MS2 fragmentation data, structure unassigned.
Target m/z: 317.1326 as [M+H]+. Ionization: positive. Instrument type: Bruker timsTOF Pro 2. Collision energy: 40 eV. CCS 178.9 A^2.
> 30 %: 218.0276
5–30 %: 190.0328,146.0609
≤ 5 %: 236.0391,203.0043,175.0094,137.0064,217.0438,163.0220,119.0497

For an [M+H]+ ion, the uncharged species has mass 317.1326 - 1.0073 = 316.1253 Da.
53 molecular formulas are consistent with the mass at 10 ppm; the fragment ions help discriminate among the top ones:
C15H14F2N6 +1.7 ppm, 69%
C8H22FN6O2PS +2.1 ppm, 89%
C11H19F3N2O5 +2.3 ppm, 90%
C17H20N2O2S +2.5 ppm, 98%
C9H24N4O4S2 +4.5 ppm, 72%
Fragment-based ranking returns C17H20N2O2S; error = +2.5 ppm, RDBE = 9.
Interpreting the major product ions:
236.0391 C14H8N2S+, loss of C3H13O2
218.0276 C11H8NO2S+, loss of C6H13N
203.0043 C10H5NO2S+, loss of C7H16N
190.0328 C10H8NOS+, loss of C7H13NO
175.0094 C9H5NOS+, loss of C8H16NO
Bond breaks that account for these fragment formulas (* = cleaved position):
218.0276 *C(=O)c1csc(-c2ccccc2OC)n1
203.0043 *Oc1ccccc1-c1nc(C(*)=O)cs1
190.0328 *c1csc(-c2ccccc2OC)n1
175.0094 *Oc1ccccc1-c1nc(*)cs1
Confirmed: COc1ccccc1-c1nc(C(=O)NC2CCCCC2)cs1 (C17H20N2O2S).
